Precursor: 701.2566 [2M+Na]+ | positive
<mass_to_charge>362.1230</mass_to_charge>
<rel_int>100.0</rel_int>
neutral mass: 339.1331
formula: C17H17N5O3
fragments: 362.1230 C17H17N5NaO3+
instrument: Bruker timsTOF Pro 2
collision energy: 40 eV
ccs: 294.4
